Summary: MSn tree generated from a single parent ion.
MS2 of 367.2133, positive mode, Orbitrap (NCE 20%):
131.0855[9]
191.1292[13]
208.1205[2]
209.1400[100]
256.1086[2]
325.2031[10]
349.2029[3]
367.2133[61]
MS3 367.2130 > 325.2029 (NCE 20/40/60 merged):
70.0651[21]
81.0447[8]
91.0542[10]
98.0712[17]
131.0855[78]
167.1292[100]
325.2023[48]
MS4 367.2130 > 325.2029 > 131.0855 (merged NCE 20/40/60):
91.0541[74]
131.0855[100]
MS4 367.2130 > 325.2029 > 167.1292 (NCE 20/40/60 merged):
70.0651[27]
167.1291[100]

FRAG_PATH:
C21H27N4O2+ -(C2H2O)-> C19H25N4O+ -(C9H14N4O)-> C10H11+
C21H27N4O2+ -(C2H2O)-> C19H25N4O+ -(C11H10O)-> C8H15N4+
What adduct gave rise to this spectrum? [M+H]+
Which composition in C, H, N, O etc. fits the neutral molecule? C21H26N4O2
What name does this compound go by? N-{3-[1-(1,2,3,4-tetrahydronaphthalene-1-carbonyl)piperidin-3-yl]-1H-pyrazol-4-yl}acetamide
Connectivity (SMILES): CC(=O)Nc1cn[nH]c1C1CCCN(C(=O)C2CCCc3ccccc32)C1
